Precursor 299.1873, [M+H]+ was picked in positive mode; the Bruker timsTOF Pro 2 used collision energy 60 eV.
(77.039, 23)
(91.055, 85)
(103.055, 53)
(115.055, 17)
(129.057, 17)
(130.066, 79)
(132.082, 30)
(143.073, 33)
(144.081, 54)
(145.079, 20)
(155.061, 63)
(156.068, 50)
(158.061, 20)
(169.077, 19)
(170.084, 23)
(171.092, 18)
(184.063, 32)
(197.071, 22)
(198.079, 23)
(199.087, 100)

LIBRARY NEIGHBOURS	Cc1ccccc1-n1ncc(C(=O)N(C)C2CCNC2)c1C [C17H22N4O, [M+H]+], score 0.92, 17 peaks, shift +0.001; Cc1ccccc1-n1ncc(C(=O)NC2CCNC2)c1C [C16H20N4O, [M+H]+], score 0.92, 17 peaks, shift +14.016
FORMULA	C17H22N4O
RDBE	9
SMILES	Cc1ccccc1-n1ncc(C(=O)N2CCC(CN)C2)c1C
